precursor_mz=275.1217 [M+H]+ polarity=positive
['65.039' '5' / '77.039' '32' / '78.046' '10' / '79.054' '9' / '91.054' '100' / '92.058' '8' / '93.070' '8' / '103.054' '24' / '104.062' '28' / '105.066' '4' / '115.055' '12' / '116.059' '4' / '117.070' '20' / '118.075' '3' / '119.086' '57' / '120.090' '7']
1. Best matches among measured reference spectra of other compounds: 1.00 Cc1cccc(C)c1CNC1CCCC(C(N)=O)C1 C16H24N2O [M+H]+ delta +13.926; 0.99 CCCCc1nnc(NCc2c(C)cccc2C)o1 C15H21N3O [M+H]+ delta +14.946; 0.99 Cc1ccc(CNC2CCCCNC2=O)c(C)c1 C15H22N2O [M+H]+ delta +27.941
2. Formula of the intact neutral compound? C15H18N2OS
3. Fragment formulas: 119.086 C9H11+; 91.054 C7H7+; 77.039 C6H5+
4. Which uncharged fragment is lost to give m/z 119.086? C6H8N2OS
5. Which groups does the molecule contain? thioether; benzene ring
6. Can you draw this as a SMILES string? c1(CSCc2cc(C)ccc2C)nnc(C2CC2)o1
7. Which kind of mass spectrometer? Bruker timsTOF Pro 2
8. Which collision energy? 60 eV
9. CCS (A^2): 159.8
